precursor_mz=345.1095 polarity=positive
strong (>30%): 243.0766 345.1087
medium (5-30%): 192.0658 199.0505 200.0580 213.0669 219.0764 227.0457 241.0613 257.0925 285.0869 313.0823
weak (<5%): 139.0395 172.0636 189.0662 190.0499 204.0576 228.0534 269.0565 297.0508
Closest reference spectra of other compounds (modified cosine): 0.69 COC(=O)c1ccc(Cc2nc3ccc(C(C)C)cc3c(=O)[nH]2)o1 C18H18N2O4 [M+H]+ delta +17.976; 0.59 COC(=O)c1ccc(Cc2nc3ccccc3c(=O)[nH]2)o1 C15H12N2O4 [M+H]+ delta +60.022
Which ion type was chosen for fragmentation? [M+H]+
Formulas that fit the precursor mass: C17H16N2O6 (+4.0 ppm), C12H16F4N2O5 (+7.8 ppm), C18H17FN2O2S (+8.0 ppm); 91 CHNOPSFCl formulas within 10 ppm
Best-fit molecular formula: C17H16N2O6
Top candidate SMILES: COC(=O)c1ccc(Cc2nc3cc(OC)c(OC)cc3c(=O)[nH]2)o1
Instrument: Bruker timsTOF Pro 2
Which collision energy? stepped 20/40/60 eV
Collision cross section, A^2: 178.8
